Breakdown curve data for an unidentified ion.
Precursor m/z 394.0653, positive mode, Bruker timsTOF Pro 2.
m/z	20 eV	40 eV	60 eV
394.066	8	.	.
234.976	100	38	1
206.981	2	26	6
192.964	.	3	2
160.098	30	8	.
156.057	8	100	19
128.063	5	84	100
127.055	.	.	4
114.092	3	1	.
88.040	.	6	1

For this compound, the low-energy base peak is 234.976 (C11H8BrO+) and the high-energy base peak is 128.063 (C10H8+).
Adduct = [M+H]+
Fragments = 234.976 C11H8BrO+; 206.981 C10H8Br+; 160.098 C7H14NO3+; 156.057 C11H8O+; 128.063 C10H8+
Formula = C18H20BrNO4
Smiles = C1c2c(Br)cccc2C2C1C2C(=O)N(CC(=O)O)C1CCOCC1
